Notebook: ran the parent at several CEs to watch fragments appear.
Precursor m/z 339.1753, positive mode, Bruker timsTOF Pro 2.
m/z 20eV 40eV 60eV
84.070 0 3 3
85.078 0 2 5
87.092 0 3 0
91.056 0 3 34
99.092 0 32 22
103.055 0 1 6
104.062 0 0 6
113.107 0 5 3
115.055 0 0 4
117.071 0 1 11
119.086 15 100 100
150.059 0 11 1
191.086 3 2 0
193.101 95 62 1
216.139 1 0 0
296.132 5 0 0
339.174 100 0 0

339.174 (C17H27N2O3S+) dominates at low energy and 119.086 (C9H11+) at high energy.
Adduct	[M+H]+
Fragments	150.059 C5H12NO2S+; 119.086 C9H11+; 117.071 C9H9+; 99.092 C5H11N2+; 91.056 C7H7+
Formula	C17H26N2O3S
Smiles	Cc1ccc(C)c(CC(=O)N2CCN(CCS(C)(=O)=O)CC2)c1
